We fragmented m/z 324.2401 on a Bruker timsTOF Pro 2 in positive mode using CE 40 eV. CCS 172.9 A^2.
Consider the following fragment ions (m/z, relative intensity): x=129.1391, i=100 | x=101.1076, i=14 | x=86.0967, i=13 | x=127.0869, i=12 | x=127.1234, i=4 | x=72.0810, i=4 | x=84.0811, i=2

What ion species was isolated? [M+H]+. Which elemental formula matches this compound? C16H29N5O2. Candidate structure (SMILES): CC(C)c1noc(CCCNC(=O)N2CCCN(CC)CC2)n1.
